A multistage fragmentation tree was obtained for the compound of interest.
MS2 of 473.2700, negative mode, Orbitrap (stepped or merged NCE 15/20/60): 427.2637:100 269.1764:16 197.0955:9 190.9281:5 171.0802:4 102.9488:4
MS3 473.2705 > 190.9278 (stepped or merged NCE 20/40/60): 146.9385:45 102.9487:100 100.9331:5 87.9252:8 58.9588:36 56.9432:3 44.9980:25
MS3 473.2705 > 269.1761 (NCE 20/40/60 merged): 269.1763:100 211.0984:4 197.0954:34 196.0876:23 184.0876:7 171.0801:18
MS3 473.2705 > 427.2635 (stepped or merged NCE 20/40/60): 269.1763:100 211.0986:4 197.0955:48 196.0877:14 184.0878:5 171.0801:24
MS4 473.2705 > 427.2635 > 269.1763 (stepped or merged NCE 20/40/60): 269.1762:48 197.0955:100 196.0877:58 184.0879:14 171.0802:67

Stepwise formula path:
C24H37N6O2S- -(CH2O2)-> C23H35N6S- -(C7H14N2S)-> C16H21N4-
{"adduct": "[M+HCOO]-", "formula": "C23H36N6S", "class": "Organoheterocyclic compounds > Diazinanes > Piperazines", "smiles": "CCN(CC)CCNC(=S)Nc1ccc2nc(N3CCN(CC)CC3)cc(C)c2c1", "name": "D-I03"}
